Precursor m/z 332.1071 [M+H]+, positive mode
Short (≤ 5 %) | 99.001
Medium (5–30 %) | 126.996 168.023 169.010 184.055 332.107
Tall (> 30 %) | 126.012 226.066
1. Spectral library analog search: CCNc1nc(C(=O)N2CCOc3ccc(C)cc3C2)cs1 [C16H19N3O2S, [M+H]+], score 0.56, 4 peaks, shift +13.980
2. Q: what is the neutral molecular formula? C16H17N3O3S
3. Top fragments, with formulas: 226.066 C9H12N3O2S+, 168.023 C6H6N3OS+, 126.012 C4H4N3S+
4. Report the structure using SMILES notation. CC(=O)Nc1nc(C(=O)N2Cc3ccccc3OCC2C)cs1
5. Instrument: Bruker timsTOF Pro 2
6. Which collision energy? stepped 20/40/60 eV
7. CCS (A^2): 174.9
